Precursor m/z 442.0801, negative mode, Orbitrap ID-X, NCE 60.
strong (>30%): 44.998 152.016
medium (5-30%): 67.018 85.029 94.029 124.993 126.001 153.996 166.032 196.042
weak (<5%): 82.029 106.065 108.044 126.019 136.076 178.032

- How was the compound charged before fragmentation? [M+HCOO]-
- What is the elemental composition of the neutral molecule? C17H19NO8S
- Which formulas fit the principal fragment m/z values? 166.032 C8H8NOS-, 152.016 C7H6NOS-, 126.001 C5H4NOS-, 124.993 C5H3NOS-, 44.998 CHO2-
- What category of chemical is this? Amino acids, peptides, and analogues
- Canonical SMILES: Cc1oc(=O)oc1COC(=O)C1=C(C2CCCO2)SC2C(C(C)O)C(=O)N12
